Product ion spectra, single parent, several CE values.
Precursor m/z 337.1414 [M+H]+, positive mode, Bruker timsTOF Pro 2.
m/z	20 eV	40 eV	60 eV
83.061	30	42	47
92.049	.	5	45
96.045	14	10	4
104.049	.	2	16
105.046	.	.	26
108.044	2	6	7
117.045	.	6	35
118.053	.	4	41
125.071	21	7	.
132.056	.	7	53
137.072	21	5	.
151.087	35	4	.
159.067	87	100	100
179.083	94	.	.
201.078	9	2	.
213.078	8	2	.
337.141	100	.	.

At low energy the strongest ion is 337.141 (C17H17N6O2+), but at high energy 159.067 (C8H7N4+) outgrows it.
Question: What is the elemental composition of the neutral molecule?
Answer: C17H16N6O2
Question: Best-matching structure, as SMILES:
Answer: c1ccc2c(-c3noc(CCCc4nc(C5CC5)no4)n3)n[nH]c2c1
